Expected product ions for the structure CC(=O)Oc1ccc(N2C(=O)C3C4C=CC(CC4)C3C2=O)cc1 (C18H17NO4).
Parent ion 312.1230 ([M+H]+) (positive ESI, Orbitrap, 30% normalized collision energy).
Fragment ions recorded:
{"mass": [270.1125, 190.0498, 119.0490, 107.0855, 312.1234, 232.0601],
 "ab": [999, 310, 185, 144, 140, 27]}
